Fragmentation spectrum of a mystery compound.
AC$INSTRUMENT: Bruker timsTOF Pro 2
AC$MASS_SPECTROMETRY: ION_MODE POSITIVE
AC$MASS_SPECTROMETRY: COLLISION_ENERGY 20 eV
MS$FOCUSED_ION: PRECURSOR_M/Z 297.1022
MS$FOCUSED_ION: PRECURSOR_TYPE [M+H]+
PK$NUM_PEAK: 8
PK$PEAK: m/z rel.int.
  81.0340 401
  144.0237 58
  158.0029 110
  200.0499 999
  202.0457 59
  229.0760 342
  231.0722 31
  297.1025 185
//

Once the [M+H]+ adduct is accounted for, M = 297.1022 - 1.0073 = 296.0949 Da.
Taking C12H16N4O3S from the 40 candidates at 10 ppm (+2.1 ppm error, RDBE 7).
Breaking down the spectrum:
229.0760 C8H13N4O2S+, loss of C4H4O
200.0499 C7H10N3O2S+, loss of C5H7NO
158.0029 C4H4N3O2S+, loss of C8H13NO
144.0237 C4H6N3OS+, loss of C8H11NO2
81.0340 C5H5O+, loss of C7H12N4O2S
Parts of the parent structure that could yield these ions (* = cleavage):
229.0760 *CNC(=O)CSc1nnc(O)n1CCC
200.0499 *C(=O)CSc1nnc(O)n1CCC
158.0029 *C(=O)CSc1nnc(O)n1*
81.0340 *Cc1ccco1
Which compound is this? N-[(furan-2-yl)methyl]-2-[(5-hydroxy-4-propyl-4H-1,2,4-triazol-3-yl)sulfanyl]acetamide, C12H16N4O3S, SMILES CCCn1c(O)nnc1SCC(=O)NCc1ccco1.
